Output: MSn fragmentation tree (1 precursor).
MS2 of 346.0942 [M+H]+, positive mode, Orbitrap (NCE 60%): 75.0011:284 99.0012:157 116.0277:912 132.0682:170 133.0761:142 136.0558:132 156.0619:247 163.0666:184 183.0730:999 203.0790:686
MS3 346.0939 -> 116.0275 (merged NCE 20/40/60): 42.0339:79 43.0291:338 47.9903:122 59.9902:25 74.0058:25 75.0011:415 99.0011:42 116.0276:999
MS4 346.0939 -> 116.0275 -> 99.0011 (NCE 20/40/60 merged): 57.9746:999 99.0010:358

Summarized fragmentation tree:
C13H15F3N5OS+ -(C10H9F3N2O)-> C3H6N3S+ -(H3N)-> C3H3N2S+
{"formula": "C13H14F3N5OS", "smiles": "Cc1nnc(NC(=O)Cn2nc(C(F)(F)F)c3c2CCCC3)s1"}
